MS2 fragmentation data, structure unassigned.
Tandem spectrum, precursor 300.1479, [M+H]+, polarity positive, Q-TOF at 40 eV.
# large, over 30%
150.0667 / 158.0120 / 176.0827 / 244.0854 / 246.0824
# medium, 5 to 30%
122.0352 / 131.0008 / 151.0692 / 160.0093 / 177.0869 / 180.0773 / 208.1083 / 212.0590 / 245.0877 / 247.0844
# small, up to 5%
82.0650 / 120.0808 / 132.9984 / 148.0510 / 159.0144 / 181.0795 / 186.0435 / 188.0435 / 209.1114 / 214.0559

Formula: C14H22ClN3O2
Smiles: COC1CCN(c2cnn(C(C)(C)C)c(=O)c2Cl)CC1
